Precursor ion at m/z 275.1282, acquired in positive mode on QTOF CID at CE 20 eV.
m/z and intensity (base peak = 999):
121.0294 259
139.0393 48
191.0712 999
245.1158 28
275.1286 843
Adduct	[M+H]+
Candidate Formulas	C16H18O4 (+1.5 ppm), C10H19N4O3P (+5.3 ppm), C9H15FN6O3 (+7.1 ppm); 21 CHNOPSFCl formulas within 10 ppm
Formula	C16H18O4
Smiles	C1CC(Oc2ccc(C(=O)OCCC#C)cc2)CCO1
